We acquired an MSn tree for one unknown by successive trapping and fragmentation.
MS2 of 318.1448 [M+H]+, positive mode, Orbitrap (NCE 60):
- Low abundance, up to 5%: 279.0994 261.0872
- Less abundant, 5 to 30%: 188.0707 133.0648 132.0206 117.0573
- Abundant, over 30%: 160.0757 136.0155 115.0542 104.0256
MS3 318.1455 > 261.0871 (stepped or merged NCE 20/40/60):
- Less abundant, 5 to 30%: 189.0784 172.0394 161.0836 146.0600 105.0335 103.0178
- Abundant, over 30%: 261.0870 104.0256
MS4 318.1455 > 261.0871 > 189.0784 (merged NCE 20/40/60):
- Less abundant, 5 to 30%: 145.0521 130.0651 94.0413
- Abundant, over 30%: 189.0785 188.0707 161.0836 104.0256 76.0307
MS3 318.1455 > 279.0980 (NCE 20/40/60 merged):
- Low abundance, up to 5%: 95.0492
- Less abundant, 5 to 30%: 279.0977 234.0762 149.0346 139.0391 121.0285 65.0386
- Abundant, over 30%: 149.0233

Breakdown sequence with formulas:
C16H20N3O4+ -(C3H7N)-> C13H13N2O4+ -(C2H2NO2)-> C11H11NO2+
FORMULA: C16H19N3O4
NAME: 4-[4-(cyclopropylcarbamoyl)benzoyl]morpholine-2-carboxamide
SMILES: NC(=O)C1CN(C(=O)c2ccc(C(=O)NC3CC3)cc2)CCO1
